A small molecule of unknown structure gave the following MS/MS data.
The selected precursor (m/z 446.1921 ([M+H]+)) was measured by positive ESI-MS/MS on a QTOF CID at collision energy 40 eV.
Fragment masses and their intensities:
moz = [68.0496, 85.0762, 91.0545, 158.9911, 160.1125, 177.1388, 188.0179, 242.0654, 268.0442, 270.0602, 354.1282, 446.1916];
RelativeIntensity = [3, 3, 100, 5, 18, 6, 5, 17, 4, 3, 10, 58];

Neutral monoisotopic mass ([M+H]+): 446.1921 - 1.0073 = 445.1848 Da
Formula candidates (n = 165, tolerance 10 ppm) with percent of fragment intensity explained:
C22H27N3O7 -0.2 ppm, 100%
C18H32ClN7S2 -0.2 ppm, 100%
C17H28ClN7O5 +1.7 ppm, 100%
C23H31N3O2S2 -2.1 ppm, 100%
C23H28FN3O3S +2.9 ppm, 100%
Coverage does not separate C23H28FN3O3S from C22H27N3O7; the formula is C23H28FN3O3S (+2.9 ppm, RDBE 11).
Fragment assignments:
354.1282 C16H21FN3O3S+, loss of toluene (C7H8)
270.0602 C12H13FNO3S+, loss of C11H16N2
268.0442 C12H11FNO3S+, loss of C11H18N2
242.0654 C11H13FNO2S+, loss of C12H16N2O
188.0179 C7H7FNO2S+, loss of C16H22N2O
177.1388 C11H17N2+, loss of C12H12FNO3S
160.1125 C11H14N+, loss of C12H15FN2O3S
158.9911 C6H4FO2S+, loss of C17H25N3O
91.0545 C7H7+, loss of C16H22FN3O3S; benzyl/tropylium
Spectrum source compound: C1CN(Cc2ccccc2)CC1NC(=O)C1CCCN(S(=O)(=O)c2ccc(F)cc2)C1, C23H28FN3O3S.
